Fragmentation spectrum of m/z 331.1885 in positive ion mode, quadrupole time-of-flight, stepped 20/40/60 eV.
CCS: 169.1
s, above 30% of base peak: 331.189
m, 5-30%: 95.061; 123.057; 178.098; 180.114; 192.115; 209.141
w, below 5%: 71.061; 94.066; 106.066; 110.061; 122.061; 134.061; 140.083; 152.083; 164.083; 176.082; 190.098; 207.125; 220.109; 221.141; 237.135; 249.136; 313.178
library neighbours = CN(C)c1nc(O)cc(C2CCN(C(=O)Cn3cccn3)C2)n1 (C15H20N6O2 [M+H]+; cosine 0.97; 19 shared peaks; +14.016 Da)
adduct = [M+H]+
neutral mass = 330.1804
candidate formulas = C8H24ClFN10O (+1.6 ppm), C16H22N6O2 (+2.4 ppm), C8H27ClN10S (-5.2 ppm), C20H26O4 (-5.7 ppm), C12H28ClFN4O3 (-6.6 ppm); 38 CHNOPSFCl formulas within 10 ppm
formula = C16H22N6O2
rdbe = 9
name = 1-{3-[2-(dimethylamino)-6-hydroxypyrimidin-4-yl]pyrrolidin-1-yl}-2-(3-methyl-1H-pyrazol-1-yl)ethan-1-one
smiles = Cc1ccn(CC(=O)N2CCC(c3cc(O)nc(N(C)C)n3)C2)n1
